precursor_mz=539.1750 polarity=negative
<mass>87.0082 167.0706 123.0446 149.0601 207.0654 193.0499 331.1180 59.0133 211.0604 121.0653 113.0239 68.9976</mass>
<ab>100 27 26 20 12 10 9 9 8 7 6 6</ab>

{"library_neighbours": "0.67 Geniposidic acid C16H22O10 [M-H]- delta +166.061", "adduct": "[M+HCOO]-", "formula": "C24H30O11", "precursor_ion": "C25H31O13-", "class": "Prenol lipids", "smiles": "CC1C(=O)CC2C(C(=O)OCCc3ccc(O)cc3)=COC(OC3OC(CO)C(O)C(O)C3O)C12", "name": "Syringopicroside", "main_family": "Oleaceae", "instrument": "Orbitrap ID-X", "collision_energy": "NCE 60%"}
